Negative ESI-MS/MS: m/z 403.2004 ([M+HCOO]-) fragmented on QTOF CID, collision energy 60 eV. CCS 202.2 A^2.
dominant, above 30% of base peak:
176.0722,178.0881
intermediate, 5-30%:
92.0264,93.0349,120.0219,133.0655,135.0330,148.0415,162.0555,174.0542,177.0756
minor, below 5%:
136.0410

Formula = C19H26N4O3
Smiles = c1(OC(C)C)ccc(C(=O)NCC2CC(c3nncn3C)CC2O)cc1
